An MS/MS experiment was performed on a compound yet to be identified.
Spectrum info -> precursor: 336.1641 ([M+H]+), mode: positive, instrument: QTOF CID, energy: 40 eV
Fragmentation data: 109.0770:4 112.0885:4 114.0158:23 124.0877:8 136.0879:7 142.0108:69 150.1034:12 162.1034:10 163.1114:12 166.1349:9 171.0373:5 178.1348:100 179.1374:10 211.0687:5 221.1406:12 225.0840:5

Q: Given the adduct [M+H]+, what is the neutral mass? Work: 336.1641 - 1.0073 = 335.1568 Da.
Elemental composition C16H19F2N5O (+3.2 ppm, RDBE 9), picked from 32 formulas within 10 ppm.
The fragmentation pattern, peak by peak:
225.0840 C11H11F2N2O+, loss of C5H9N3
221.1406 C11H17N4O+, loss of C5H3F2N
211.0687 C10H9F2N2O+, loss of C6H11N3
171.0373 C7H5F2N2O+, loss of C9H15N3
142.0108 C6H2F2NO+, loss of C10H18N4
114.0158 C5H2F2N+, loss of C11H18N4O
112.0885 C5H10N3+, loss of C11H10F2N2O
Pieces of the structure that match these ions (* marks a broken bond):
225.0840 *C1CCCCN1C(=O)c1ncc(F)cc1F
221.1406 *C(=O)N1CCCCC1c1n[nH]c(C(C)C)n1
211.0687 *CCCCN(*)C(=O)c1ncc(F)cc1F
171.0373 *CN(*)C(=O)c1ncc(F)cc1F
Structure: CC(C)c1nc(C2CCCCN2C(=O)c2ncc(F)cc2F)n[nH]1 (C16H19F2N5O).
